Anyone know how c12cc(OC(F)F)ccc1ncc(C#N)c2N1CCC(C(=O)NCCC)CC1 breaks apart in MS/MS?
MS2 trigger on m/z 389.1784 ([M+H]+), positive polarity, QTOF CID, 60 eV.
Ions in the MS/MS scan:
strong (>30%): 69.0702 112.0761 154.1232 181.0645 186.0661 198.0665 236.0636 248.0634
CCS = 192.8
